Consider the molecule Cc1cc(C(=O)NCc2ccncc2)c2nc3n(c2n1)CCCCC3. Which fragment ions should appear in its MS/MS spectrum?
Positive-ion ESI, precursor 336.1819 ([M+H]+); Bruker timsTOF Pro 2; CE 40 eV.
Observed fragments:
strong (>30%): 200.119 [C12H14N3+] 228.114 [C13H14N3O+]
medium (5-30%): 92.050 [C6H6N+] 318.172 [C19H20N5+]
weak (<5%): 246.124
